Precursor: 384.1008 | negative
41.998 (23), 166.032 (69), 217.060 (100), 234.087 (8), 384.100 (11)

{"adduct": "[M-H]-", "candidate_formulas": "C25H14F3N (+0.6 ppm), C13H20N7O3PS (-1.3 ppm), C11H20FN5O7S (+3.5 ppm), C9H22F3N5O4S2 (+4.0 ppm), C19H19N3O4S (-4.0 ppm); 67 CHNOPSFCl formulas within 5 ppm", "formula": "C19H19N3O4S", "fragments": "217.060 C11H9N2O3-, 166.032 C8H8NOS-, 41.998 CNO-", "smiles": "COc1cccc(N2CC(=O)N(NC(=O)CSc3ccccc3)CC2=O)c1", "instrument": "Orbitrap ID-X", "collision_energy": "NCE 20"}
